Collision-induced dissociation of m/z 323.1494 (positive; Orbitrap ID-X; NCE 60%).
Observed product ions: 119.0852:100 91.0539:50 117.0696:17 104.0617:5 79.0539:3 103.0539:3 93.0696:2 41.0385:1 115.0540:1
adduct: [M+H]+
neutral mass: 322.1430
precursor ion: C18H19N4O2+
fragments: 119.0852 C9H11+; 117.0696 C9H9+; 104.0617 C8H8+; 91.0539 C7H7+; 79.0539 C6H7+
diagnostic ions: 91.0539 = benzyl/tropylium
formula: C18H18N4O2
rdbe: 12
groups: amide, benzene ring, pyridine
smiles: CCc1ccc(CNC(=O)Cc2nnc(-c3ccccn3)o2)cc1
name: N-[(4-ETHYLPHENYL)METHYL]-2-[5-(PYRIDIN-2-YL)-1,3,4-OXADIAZOL-2-YL]ACETAMIDE
